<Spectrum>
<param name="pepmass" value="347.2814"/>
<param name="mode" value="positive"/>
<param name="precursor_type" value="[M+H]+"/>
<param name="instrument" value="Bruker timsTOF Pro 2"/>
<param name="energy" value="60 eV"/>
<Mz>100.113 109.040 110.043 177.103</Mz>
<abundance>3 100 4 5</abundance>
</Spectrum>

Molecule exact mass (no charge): 346.2733
Candidate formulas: C18H39N2O2P (-2.3 ppm), C20H34N4O (+2.5 ppm), C19H39ClN2O (-2.8 ppm), C20H42S2 (+3.8 ppm), C17H38N4OS (-7.2 ppm); 8 CHNOPSFCl formulas within 10 ppm
Which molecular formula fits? C20H34N4O
Which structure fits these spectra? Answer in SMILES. Cc1c(C(=O)NCC(C)(C)N2CCCC(C)C2)cnn1C1CCCC1
